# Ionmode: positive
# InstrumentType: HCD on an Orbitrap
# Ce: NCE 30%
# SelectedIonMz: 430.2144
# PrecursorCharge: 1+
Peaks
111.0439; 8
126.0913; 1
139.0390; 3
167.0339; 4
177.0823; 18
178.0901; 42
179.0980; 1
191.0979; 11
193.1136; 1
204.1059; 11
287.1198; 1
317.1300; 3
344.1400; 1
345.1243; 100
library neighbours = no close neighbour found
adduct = [M+H]+
neutral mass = 429.2064
formula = C23H28FN3O4
precursor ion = C23H29FN3O4+
fragments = 345.1243 C18H18FN2O4+, 178.0901 C10H11FN2+, 177.0823 C10H10FN2+
smiles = O=C(COc1coc(CN2CCN(c3ccccc3F)CC2)cc1=O)NC1CCCC1
